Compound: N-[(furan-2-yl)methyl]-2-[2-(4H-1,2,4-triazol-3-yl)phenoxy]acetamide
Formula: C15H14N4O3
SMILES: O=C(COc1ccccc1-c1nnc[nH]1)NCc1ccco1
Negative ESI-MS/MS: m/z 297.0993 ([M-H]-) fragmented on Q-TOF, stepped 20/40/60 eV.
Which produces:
- abundant: 174.0678 / 118.0300
- less abundant: 297.1010 / 160.0519 / 147.0571
- low abundance: 90.0357 / 68.0260
